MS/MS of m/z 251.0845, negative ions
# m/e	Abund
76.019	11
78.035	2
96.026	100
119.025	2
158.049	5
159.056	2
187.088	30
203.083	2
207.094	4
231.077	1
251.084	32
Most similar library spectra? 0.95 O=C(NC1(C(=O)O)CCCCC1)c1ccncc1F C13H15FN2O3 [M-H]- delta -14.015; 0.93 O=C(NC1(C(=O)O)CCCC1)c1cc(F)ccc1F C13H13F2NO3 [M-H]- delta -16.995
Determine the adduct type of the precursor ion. [M-H]-
Which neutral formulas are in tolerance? C14H17ClO2 (+0.3 ppm), C13H17O3P (+1.0 ppm), C12H13FN2O3 (+3.0 ppm), C12H16N2O2S (-5.8 ppm), C20H12 (-8.4 ppm); 19 CHNOPSFCl formulas within 10 ppm
Which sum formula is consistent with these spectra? C12H13FN2O3
2D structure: c1cc(C(=O)NC2(C(=O)O)CCCC2)c(F)cn1
Which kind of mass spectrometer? Bruker timsTOF Pro 2
CE: 20/40/60 eV combined
